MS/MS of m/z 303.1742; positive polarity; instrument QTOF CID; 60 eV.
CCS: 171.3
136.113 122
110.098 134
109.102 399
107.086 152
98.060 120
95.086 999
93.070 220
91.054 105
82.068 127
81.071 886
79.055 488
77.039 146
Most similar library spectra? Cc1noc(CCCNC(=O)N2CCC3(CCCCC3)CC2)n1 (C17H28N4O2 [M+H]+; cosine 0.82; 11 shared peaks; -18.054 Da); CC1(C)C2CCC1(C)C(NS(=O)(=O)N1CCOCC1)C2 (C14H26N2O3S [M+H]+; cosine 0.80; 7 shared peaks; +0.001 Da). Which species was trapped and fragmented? [M+H]+. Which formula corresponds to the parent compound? C14H26N2O3S. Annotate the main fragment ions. 109.102 C8H13+; 95.086 C7H11+; 93.070 C7H9+; 81.071 C6H9+; 79.055 C6H7+. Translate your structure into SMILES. O=C(NCCS(C)(=O)=O)N1CCC2(CCCCC2)CC1.
